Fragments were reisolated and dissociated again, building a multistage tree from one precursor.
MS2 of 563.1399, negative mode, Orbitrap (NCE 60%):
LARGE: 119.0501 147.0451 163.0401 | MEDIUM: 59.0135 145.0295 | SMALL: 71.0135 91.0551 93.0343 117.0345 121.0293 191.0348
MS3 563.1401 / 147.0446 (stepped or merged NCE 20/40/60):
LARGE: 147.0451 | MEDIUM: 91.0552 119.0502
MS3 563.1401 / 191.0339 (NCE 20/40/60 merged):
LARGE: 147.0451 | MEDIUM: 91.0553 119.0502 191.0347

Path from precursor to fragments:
C26H27O14-, minus C17H20O12 gives C9H7O2-
C26H27O14-, minus C16H20O10 gives C10H7O4-
Adduct: [M+HCOO]-
Formula: C25H26O12
Class: Phenylpropanoids and polyketides / Cinnamic acids and derivatives
Np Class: Terpenoids; Monoterpenoids; Iridoids monoterpenoids
Smiles: O=C(C=Cc1ccc(O)cc1)OCC1=CC2OC(=O)C3=COC(OC4OC(CO)C(O)C(O)C4O)C1C32
Name: 10-O-Coumaroyl-10-O-deacetylasperuloside
